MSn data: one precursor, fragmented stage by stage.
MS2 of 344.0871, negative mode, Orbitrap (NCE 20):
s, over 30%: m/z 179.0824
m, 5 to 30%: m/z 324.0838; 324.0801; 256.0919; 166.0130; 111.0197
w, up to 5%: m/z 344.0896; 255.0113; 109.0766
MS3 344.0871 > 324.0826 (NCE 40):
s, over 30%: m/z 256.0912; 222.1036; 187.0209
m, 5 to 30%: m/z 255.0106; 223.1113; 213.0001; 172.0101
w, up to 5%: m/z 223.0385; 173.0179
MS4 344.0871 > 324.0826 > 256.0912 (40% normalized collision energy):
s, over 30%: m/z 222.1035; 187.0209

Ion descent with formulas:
C17H15FN3O2S- -(FH)-> C17H14N3O2S- -(C3O2)-> C14H14N3S-
1. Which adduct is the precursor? [M-H]-
2. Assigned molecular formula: C17H16FN3O2S
3. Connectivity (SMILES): N#Cc1ccc(F)c(CSc2nc(O)cc(=O)n2C2CCCC2)c1
